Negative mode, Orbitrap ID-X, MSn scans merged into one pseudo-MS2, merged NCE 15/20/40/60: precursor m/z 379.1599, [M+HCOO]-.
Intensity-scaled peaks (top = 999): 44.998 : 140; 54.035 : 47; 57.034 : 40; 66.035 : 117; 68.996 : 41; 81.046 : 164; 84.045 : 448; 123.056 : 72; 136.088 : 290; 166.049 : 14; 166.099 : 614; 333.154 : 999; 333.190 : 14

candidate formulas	C14H21F3N4O2 (+0.1 ppm), C9H22ClF3N8 (+2.7 ppm), C11H22N6O6 (+4.8 ppm); 20 CHNOPSFCl formulas within 5 ppm
formula	C14H21F3N4O2
fragments	333.154 C14H20F3N4O2-, 166.099 C8H12N3O-, 136.088 C7H10N3-, 123.056 C6H7N2O-, 84.045 C4H6NO-, 81.046 C4H5N2-, 66.035 C4H4N-, 54.035 C3H4N-
neutral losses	CH2O2 (formic acid from the adduct) to 333.154
rdbe	5
groups	urea; morpholine; pyrazole; trifluoromethyl
smiles	CC(C)C(NC(=O)N1CCOC(c2ccnn2C)C1)C(F)(F)F
